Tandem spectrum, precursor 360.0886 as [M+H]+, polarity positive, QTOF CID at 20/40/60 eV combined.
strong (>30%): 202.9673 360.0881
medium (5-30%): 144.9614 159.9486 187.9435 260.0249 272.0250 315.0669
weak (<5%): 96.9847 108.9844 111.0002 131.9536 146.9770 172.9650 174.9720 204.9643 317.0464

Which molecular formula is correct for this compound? C15H19Cl2N3O3. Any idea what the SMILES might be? COc1cc(Cl)c(Cl)cc1C(=O)N1CCCN(CC(N)=O)CC1. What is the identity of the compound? 2-[4-(4,5-dichloro-2-methoxybenzoyl)-1,4-diazepan-1-yl]acetamide.
